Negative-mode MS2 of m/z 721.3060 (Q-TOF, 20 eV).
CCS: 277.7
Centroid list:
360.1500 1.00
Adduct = [2M-H]-
Neutral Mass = 361.1572
Formula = C17H23N5O2S
Rdbe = 9
